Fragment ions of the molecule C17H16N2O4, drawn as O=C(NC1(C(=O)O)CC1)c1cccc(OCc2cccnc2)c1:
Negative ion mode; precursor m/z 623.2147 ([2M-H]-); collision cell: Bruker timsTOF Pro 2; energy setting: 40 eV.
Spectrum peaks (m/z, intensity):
m_z = [311.1042, 267.1136, 188.0720, 184.0774, 174.0568, 146.0243]
height = [100, 8, 8, 4, 3, 2]
ion = ["C17H15N2O4-", "C16H15N2O2-", "C11H10NO2-", "C12H10NO-", "C10H8NO2-", "C8H4NO2-"]
